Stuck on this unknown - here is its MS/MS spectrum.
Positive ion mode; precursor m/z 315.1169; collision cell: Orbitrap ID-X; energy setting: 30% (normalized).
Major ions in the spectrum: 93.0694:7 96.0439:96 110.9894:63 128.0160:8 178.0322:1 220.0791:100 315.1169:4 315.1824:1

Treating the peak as [M+H]+ leaves a neutral of 315.1169 - 1.0073 = 314.1096 Da.
Got 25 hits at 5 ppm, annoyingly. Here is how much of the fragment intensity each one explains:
C14H19FN2O3S -1.3 ppm, 100%
C8H20FN6O2PS +2.0 ppm, 100%
C11H17F3N2O5 +2.1 ppm, 100%
C17H18N2O2S +2.3 ppm, 100%
Candidates C17H18N2O2S and C11H17F3N2O5 explain the spectrum equally; C17H18N2O2S is correct (+2.3 ppm, RDBE 10).
The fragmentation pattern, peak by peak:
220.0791 C12H14NOS+, loss of C5H5NO
128.0160 C5H6NOS+, loss of C12H13NO
110.9894 C5H3OS+, loss of C12H16N2O
96.0439 C5H6NO+, loss of C12H13NOS
93.0694 C7H9+, loss of C10H10N2O2S
Q: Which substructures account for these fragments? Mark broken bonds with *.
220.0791 *C1CC2CCC(C1)N2C(=O)c1ccsc1
128.0160 *N(*)C(=O)c1ccsc1
110.9894 *C(=O)c1ccsc1
96.0439 *Oc1cccnc1
Our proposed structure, c1cncc(OC2CC3CCC(C2)N3C(=O)c2ccsc2)c1, matches the formula C17H18N2O2S.
